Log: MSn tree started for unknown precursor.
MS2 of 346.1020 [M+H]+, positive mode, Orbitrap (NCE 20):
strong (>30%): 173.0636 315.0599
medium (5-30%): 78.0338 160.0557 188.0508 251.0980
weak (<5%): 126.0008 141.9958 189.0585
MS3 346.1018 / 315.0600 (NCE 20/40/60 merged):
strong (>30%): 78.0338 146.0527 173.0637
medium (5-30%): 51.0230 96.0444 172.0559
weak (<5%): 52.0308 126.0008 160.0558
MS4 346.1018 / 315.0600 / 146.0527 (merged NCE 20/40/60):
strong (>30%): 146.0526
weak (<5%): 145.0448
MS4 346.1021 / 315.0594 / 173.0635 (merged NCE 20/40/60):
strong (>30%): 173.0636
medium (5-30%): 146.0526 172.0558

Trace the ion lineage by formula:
C17H17FN3O2S+, minus CH5N gives C16H12FN2O2S+, minus C5H4NO2S gives C11H8FN+
{"formula": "C17H16FN3O2S", "smiles": "CNCc1cc(-c2ccccc2F)n(S(=O)(=O)c2cccnc2)c1", "name": "Vonoprazan"}
